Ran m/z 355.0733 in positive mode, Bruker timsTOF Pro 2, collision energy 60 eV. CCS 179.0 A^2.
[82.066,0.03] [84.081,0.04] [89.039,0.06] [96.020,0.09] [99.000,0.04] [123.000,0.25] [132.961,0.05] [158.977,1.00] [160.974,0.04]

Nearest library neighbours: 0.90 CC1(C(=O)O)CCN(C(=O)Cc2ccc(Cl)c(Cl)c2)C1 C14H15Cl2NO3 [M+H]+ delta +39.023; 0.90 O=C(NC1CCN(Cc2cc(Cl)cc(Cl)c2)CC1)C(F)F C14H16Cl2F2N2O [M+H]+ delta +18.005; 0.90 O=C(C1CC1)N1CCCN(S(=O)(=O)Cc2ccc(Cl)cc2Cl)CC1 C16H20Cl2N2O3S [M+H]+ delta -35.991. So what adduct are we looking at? [M+H]+. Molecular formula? C15H16Cl2N4O2. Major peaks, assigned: 158.977 C7H5Cl2+; 123.000 C7H4Cl+; 96.020 C3H2N3O+; 89.039 C7H5+; 84.081 C5H10N+; 82.066 C5H8N+. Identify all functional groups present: amide, benzene ring, piperidine, aryl chloride. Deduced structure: n1n[nH]cc1C(=O)N1CCC(OCc2ccc(Cl)c(Cl)c2)CC1.
